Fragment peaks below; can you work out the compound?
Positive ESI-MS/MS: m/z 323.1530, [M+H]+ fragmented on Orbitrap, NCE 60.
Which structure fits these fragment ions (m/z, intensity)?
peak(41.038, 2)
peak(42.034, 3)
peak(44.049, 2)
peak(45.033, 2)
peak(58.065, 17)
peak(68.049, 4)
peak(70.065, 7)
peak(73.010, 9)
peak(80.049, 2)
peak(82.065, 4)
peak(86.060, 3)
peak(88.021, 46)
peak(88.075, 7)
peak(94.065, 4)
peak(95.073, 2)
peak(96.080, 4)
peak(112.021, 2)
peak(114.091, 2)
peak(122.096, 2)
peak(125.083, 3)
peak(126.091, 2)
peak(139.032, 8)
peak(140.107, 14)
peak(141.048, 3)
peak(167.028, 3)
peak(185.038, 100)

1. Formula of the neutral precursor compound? C15H22N4O2S
2. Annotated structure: C1C2C(CCN1C(=O)c1csc(NC3CC3)n1)OCCN2C
